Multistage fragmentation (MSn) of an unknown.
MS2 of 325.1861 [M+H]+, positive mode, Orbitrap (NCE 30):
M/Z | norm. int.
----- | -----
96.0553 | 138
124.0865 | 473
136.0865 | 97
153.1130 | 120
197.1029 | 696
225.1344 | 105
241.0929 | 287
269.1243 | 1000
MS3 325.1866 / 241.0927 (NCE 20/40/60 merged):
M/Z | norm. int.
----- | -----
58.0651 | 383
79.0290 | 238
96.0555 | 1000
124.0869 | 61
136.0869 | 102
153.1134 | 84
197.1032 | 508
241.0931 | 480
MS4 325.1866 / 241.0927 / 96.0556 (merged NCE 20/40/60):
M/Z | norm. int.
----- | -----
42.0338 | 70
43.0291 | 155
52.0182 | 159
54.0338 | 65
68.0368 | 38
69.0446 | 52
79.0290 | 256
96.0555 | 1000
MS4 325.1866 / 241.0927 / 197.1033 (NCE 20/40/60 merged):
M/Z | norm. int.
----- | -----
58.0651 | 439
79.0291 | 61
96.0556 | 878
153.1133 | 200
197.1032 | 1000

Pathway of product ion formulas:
C15H25N4O4+, minus C6H12 gives C9H13N4O4+, minus C5H7NO4 gives C4H6N3+
C15H25N4O4+, minus C6H12 gives C9H13N4O4+, minus CO2 gives C8H13N4O2+
Q: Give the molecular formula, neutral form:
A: C15H24N4O4
Q: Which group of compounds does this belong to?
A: Organoheterocyclic compounds / Pyrrolopyrazoles
Q: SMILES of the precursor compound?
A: CCOC(=O)n1nc(N)c2c1C(C)(C)N(C(=O)OC(C)(C)C)C2
